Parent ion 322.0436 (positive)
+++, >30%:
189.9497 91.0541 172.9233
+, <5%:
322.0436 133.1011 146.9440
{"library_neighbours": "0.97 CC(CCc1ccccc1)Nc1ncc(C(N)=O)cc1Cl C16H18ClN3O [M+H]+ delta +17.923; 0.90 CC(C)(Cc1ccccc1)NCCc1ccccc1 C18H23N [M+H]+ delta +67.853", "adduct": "[M+H]+", "formula": "C15H16BrNO2", "precursor_ion": "C15H17BrNO2+", "groups": "amide, benzene ring, furan, aryl bromide", "smiles": "CC(CCc1ccccc1)NC(=O)c1ccc(Br)o1", "name": "5-bromo-N-(4-phenylbutan-2-yl)furan-2-carboxamide", "instrument": "Orbitrap ID-X", "collision_energy": "NCE 30%"}
